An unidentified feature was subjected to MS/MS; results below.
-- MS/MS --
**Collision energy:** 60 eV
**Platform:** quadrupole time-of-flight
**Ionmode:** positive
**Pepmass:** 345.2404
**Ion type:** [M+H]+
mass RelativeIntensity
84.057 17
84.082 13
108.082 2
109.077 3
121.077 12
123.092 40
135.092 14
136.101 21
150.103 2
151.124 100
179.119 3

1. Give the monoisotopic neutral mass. 344.2325
2. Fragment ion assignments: 151.124 C9H15N2+, 136.101 C8H12N2+, 123.092 C7H11N2+
3. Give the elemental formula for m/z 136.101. C8H12N2+
4. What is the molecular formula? C18H28N6O
5. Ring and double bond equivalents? 8
6. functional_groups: amide; piperidine; pyrazole
7. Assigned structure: CCc1nn(C)c(CC)c1CC(=O)N1CCCCC1c1n[nH]c(C)n1
